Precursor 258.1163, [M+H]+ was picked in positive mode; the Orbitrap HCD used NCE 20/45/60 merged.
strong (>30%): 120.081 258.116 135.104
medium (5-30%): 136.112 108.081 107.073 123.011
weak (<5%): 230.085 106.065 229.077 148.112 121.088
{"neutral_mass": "257.1086", "precursor_ion": "C12H20NO3S+", "formula": "C12H19NO3S", "rdbe": "4", "smiles": "CCN(CCCS(=O)(=O)O)c1cccc(C)c1"}
